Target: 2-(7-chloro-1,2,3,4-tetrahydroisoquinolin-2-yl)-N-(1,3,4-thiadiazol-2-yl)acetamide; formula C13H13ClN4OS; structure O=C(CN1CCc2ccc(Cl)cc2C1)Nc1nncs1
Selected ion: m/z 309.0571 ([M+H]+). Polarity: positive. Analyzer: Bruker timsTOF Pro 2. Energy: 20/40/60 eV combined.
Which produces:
strong (>30%): 180.058 [C10H11ClN+]
medium (5-30%): 309.057 [C13H14ClN4OS+] 144.081 [C10H10N+] 115.055 [C9H7+] 116.062 [C9H8+] 139.032 [C8H8Cl+] 145.088 [C10H11N+] 151.031 [C9H8Cl+] 117.069 [C9H9+]
Collision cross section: 171.0
